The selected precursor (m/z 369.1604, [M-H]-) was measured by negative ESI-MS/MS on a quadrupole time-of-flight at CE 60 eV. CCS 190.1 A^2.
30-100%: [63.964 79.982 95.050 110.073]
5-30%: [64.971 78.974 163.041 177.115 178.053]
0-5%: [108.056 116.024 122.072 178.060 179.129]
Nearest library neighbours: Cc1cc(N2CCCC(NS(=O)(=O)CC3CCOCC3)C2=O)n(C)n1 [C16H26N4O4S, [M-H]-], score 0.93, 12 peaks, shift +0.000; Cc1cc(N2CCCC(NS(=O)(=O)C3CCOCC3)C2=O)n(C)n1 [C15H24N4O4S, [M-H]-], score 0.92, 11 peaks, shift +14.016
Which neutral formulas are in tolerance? C14H20F2N8O2 (-0.1 ppm), C16H26N4O4S (+0.5 ppm), C14H31N2O5PS (-3.9 ppm); 72 CHNOPSFCl formulas within 10 ppm
Which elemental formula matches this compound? C16H26N4O4S
Any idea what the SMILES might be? Cc1cc(N2CCCC(NS(=O)(=O)CC3CCCCO3)C2=O)n(C)n1
Title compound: N-[1-(1,3-dimethyl-1H-pyrazol-5-yl)-2-oxopiperidin-3-yl]-1-(oxan-2-yl)methanesulfonamide
